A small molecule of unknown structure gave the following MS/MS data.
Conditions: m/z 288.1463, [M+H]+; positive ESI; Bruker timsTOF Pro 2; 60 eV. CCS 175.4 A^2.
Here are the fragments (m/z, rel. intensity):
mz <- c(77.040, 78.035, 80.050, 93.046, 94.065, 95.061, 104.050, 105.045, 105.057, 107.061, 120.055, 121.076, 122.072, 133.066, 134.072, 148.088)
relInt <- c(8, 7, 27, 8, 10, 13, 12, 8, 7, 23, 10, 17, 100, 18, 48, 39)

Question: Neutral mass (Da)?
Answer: 287.1382
Question: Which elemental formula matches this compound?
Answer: C14H17N5O2
Question: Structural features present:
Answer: pyrazole
Question: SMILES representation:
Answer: CCn1cc(OCc2cc(-c3cnn(C)c3C)no2)cn1
